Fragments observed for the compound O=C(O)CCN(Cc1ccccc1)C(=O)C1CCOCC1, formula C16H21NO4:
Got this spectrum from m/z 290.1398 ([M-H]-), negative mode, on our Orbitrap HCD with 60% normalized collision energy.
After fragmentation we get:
(41.9981 45%) CNO-
(172.0763 20%) C11H10NO-
(188.1073 100%) C12H14NO-
(200.1078 25%) C13H14NO-
